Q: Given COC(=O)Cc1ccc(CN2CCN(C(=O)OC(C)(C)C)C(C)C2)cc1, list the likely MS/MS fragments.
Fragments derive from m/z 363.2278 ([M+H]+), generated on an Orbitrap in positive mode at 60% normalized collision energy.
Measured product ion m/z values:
163.075 100
121.064 80
91.054 35
57.070 34
131.049 32
117.070 8
104.062 6
119.085 6
99.091 5
101.107 3
56.049 3
79.054 3
83.085 3
162.079 2
93.070 2
55.054 2
